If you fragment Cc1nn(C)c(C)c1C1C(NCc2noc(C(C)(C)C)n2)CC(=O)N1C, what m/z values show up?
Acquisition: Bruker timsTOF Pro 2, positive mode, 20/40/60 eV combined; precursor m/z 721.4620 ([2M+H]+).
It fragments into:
MAJOR [30-100%]: 251.1507	330.1934	361.2355
MODERATE [5-30%]: 167.0938	176.1186	204.1138	206.1281
MINOR [0-5%]: 125.0710	235.1556
